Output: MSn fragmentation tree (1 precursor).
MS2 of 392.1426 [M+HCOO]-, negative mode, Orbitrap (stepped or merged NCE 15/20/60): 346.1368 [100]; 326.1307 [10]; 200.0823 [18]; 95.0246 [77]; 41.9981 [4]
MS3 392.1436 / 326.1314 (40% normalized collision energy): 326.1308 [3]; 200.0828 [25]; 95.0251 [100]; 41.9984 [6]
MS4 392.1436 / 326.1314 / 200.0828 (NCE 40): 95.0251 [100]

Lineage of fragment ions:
C19H20F2N3O4-, minus CH3FO2 gives C18H17FN3O2-, minus C7H7FO gives C11H10N3O-
Formula	C18H19F2N3O2
Smiles	C1C(C(=O)Nc2cccc(Cn3cccnc3=O)c2)CCCC1(F)F
